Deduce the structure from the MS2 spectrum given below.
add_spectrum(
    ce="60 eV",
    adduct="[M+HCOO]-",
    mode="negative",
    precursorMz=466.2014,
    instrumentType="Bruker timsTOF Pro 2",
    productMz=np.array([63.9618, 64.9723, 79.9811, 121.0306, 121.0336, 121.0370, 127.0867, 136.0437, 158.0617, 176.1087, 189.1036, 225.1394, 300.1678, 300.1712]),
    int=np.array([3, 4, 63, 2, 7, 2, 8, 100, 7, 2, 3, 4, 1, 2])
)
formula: C21H31N3O4S
smiles: c1cccc2c1CN(C(=O)C1CCN(S(=O)(=O)CCCC)CC1)C(C(=O)NC)C2
